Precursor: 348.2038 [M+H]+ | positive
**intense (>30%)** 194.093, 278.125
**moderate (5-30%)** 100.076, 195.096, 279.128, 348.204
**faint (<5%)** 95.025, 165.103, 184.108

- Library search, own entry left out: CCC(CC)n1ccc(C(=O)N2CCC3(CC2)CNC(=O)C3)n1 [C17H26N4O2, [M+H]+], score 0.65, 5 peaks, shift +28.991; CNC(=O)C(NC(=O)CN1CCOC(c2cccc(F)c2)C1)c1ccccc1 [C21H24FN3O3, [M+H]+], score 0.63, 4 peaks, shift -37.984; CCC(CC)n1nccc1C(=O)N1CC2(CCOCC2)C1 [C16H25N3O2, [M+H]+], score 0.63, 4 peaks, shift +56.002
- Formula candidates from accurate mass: C17H25N5O3 (+2.3 ppm), C17H28ClF2N3 (+7.3 ppm), C15H24F3N5O (+9.3 ppm); 23 CHNOPSFCl formulas within 10 ppm
- Which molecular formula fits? C17H25N5O3
- What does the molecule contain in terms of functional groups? amide, methoxy, pyrrolidine, pyrazole
- SMILES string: CCC(CC)n1nccc1C(=O)N1CC(OC)CC1c1nc(C)no1
- Proper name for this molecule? 5-[(2R,4R)-4-methoxy-1-[1-(pentan-3-yl)-1H-pyrazole-5-carbonyl]pyrrolidin-2-yl]-3-methyl-1,2,4-oxadiazole
- Instrument: Bruker timsTOF Pro 2
- Energy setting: 20 eV
- Collision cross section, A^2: 179.6
